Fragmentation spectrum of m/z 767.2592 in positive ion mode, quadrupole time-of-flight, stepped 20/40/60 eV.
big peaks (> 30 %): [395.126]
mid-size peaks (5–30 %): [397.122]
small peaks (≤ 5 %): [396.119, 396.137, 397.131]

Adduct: [2M+Na]+
Formula: C16H24N2O6S
